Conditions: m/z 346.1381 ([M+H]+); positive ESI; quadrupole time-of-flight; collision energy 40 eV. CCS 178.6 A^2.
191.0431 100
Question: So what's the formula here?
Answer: C15H18F3N3O3
Question: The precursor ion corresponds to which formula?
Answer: C15H19F3N3O3+
Question: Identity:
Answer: 6-[3-methyl-1-(2,2,2-trifluoroethyl)-1H-pyrazole-4-carbonyl]-6-azaspiro[2.5]octane-1-carboxylic acid
Question: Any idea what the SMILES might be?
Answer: Cc1nn(CC(F)(F)F)cc1C(=O)N1CCC2(CC1)CC2C(=O)O
